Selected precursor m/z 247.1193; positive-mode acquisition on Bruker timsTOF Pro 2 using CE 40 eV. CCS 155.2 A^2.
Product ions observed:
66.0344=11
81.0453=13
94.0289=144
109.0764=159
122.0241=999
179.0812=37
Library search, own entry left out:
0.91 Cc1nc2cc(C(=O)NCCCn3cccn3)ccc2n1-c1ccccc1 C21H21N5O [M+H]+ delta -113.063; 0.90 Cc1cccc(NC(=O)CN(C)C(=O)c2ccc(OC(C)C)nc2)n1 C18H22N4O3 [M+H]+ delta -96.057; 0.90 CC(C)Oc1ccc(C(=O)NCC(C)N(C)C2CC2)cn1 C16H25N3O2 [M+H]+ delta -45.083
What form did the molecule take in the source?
[M+H]+
Formulas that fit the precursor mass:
C12H14N4O2 (+1.4 ppm), C12H22OS2 (+3.3 ppm), C9H18ClF3N2 (+3.9 ppm); 11 CHNOPSFCl formulas within 10 ppm
Molecular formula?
C12H14N4O2
Does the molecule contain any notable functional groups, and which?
amide, pyridine, pyrazole
Elucidated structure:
C(CNC(=O)c1ccc(O)nc1)Cn1cccn1
